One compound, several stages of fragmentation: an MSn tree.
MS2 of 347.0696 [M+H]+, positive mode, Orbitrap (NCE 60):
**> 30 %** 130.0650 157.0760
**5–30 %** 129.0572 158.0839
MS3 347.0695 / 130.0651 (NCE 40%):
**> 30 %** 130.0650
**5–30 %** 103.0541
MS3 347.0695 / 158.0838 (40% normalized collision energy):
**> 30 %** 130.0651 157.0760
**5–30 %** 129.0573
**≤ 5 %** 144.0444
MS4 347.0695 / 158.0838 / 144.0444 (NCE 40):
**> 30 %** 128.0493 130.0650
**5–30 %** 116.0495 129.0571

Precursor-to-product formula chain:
C16H15N2O5S+, minus C7H7NO5S gives C9H8N+
C16H15N2O5S+, minus C6H5O5S gives C10H10N2+
formula	C16H14N2O5S
smiles	Cc1oc(C(=O)O)cc1S(=O)(=O)N(C)c1cccc2cccnc12
